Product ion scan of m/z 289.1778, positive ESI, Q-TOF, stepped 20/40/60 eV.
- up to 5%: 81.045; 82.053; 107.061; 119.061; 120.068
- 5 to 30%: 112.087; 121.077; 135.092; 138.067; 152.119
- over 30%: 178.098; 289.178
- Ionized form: [M+H]+
- Assigned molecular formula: C14H20N6O
- Identify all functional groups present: urea; imidazole; pyrazole
- SMILES: Cc1cc(NC(=O)NCC2CCn3ccnc3C2)nn1C
- Identify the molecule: 3-(1,5-dimethyl-1H-pyrazol-3-yl)-1-({5H,6H,7H,8H-imidazo[1,2-a]pyridin-7-yl}methyl)urea
